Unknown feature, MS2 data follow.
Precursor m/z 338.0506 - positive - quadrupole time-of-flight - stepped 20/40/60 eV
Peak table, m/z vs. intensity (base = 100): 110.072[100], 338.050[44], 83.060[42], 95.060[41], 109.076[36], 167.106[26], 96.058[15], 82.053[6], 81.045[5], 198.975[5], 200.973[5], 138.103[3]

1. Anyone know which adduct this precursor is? [M+H]+
2. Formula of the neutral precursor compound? C14H16BrN3O2
3. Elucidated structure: CC(Oc1ccccc1Br)C(=O)NCc1ccnn1C
